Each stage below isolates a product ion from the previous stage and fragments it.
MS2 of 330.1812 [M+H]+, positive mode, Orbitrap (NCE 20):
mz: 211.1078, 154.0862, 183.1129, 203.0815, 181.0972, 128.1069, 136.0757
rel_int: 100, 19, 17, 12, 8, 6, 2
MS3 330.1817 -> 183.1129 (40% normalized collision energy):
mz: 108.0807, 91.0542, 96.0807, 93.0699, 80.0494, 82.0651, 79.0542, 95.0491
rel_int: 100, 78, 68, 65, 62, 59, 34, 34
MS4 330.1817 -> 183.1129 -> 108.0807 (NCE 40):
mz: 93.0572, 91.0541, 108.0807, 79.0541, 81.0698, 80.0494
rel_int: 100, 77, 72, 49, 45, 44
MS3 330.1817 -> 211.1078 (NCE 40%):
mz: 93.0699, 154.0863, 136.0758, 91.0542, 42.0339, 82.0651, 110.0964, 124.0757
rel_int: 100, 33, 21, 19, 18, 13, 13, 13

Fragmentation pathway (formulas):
C18H24N3O3+ -(C9H9NO)-> C9H15N2O2+ -(C2H5NO2)-> C7H10N+
C18H24N3O3+ -(C8H9N)-> C10H15N2O3+
Molecular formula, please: C18H23N3O3
Assigned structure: O=C(NCC(=O)N1CCc2ccccc21)N1CCC2(CCO2)CC1
